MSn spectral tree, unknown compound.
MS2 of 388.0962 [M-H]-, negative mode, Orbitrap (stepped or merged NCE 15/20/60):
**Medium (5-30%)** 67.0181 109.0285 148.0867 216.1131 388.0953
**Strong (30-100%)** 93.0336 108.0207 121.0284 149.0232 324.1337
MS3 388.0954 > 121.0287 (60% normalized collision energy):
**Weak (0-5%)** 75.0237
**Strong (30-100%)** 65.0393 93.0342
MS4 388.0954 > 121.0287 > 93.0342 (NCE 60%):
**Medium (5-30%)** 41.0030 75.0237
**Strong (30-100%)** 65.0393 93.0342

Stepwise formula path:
C18H18N3O5S- -(C11H13N3O3S)-> C7H5O2- -(CO)-> C6H5O-
Empirical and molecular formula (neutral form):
C18H19N3O5S
Canonical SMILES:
CC1Oc2ccccc2OC1C(=O)Nc1ccc2c(c1)N(C)S(=O)(=O)N2C
